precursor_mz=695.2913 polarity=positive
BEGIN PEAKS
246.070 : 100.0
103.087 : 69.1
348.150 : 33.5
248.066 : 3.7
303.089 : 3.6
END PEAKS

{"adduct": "[2M+H]+", "neutral_mass": "347.1416", "formula": "C16H21N5O2S", "fragments": "246.070 C12H12N3OS+; 103.087 C4H11N2O+", "groups": "amide, urea, benzene ring", "smiles": "CCNC(=O)CNC(=O)Nc1nnc(C(C)(C)c2ccccc2)s1", "instrument": "Bruker timsTOF Pro 2", "collision_energy": "40 eV", "ccs": "297.6"}
